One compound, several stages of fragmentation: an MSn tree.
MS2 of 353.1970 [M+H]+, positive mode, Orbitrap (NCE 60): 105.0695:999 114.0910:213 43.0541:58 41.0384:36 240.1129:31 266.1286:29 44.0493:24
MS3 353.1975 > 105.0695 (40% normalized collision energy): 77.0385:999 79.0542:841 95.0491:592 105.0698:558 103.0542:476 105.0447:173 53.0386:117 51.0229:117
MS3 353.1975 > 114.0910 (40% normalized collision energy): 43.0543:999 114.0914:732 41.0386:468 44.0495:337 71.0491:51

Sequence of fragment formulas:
C20H25N4O2+ -(C12H16N4O2)-> C8H9+
C20H25N4O2+ -(C14H13N3O)-> C6H12NO+
1. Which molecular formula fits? C20H24N4O2
2. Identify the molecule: 2-METHYL-N-(2-{1-[(3-METHYLPHENYL)METHYL]-2-OXO-1H,2H,3H-IMIDAZO[4,5-B]PYRIDIN-3-YL}ETHYL)PROPANAMIDE
3. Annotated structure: Cc1cccc(Cn2c(=O)n(CCNC(=O)C(C)C)c3ncccc32)c1
